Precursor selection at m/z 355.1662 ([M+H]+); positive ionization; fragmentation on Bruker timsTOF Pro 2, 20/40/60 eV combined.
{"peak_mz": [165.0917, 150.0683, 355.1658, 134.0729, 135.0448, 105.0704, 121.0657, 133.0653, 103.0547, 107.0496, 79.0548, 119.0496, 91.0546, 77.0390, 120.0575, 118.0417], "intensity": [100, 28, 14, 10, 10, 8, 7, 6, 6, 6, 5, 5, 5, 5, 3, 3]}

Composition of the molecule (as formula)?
C20H22N2O4
Are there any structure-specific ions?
121.0657 = methoxybenzyl; 107.0496 = hydroxybenzyl; 91.0546 = benzyl/tropylium
IHD?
11
Structure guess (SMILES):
c1(OC)cc(CCN(C)C(=O)COc2cccc(C#N)c2)ccc1OC
Chemical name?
2-(3-cyanophenoxy)-N-[2-(3,4-dimethoxyphenyl)ethyl]-N-methylacetamide
